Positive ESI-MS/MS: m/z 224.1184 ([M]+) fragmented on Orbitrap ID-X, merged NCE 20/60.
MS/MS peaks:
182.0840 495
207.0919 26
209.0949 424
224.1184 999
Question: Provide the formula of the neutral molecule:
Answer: C14H14N3+
Question: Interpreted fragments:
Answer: 209.0949 C13H11N3+
Question: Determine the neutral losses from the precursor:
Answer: CH3 (a methyl radical) to 209.0949
Question: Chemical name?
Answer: 3,6-Diamino-10-methylacridinium
Question: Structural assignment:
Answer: C[n+]1c2cc(N)ccc2cc2ccc(N)cc21
